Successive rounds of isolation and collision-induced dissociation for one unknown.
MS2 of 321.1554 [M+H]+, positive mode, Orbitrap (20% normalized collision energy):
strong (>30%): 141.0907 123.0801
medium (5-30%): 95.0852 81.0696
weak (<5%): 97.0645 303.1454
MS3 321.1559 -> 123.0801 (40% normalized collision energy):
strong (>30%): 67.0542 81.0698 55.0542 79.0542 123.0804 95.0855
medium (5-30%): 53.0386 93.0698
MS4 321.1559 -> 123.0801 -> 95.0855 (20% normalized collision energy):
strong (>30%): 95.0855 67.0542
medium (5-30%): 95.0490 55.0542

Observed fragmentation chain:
C15H21N4O4+ -(C7H10N4O3)-> C8H11O+ -(CO)-> C7H11+
FORMULA: C15H20N4O4
SMILES: Cn1ncc2c(=O)[nH]c(COC(=O)CCC3CCCCO3)nc21
